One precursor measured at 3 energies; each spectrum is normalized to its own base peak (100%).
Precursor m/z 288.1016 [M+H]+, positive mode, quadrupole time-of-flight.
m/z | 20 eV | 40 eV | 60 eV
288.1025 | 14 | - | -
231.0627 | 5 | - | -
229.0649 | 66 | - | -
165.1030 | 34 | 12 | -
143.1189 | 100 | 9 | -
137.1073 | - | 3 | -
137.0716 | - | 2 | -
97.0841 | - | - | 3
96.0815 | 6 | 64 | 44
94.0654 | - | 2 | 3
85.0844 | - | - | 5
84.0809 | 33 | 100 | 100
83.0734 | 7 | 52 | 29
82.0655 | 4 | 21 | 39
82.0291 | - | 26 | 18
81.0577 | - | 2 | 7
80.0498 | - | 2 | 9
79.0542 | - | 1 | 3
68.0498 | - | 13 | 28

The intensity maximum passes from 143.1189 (C7H15N2O+) at low energy to 84.0809 (C5H10N+) at high energy.
{"fragments": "229.0649 C9H13N2O3S+, 143.1189 C7H15N2O+, 96.0815 C6H10N+, 84.0809 C5H10N+, 83.0734 C5H9N+, 82.0655 C5H8N+, 82.0291 C4H4NO+, 68.0498 C4H6N+", "formula": "C11H17N3O4S", "smiles": "CNC(=O)C1CCCCN1S(=O)(=O)Cc1ccon1"}
